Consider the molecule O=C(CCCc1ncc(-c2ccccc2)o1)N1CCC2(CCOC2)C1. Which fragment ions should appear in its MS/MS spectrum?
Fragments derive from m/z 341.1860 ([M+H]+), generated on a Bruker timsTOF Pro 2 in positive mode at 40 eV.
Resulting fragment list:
Dominant, over 30%: m/z 105.0344 186.0925 214.0870
Intermediate, 5 to 30%: m/z 128.1083
Minor, up to 5%: m/z 77.0395 129.0708 158.0978 172.0770
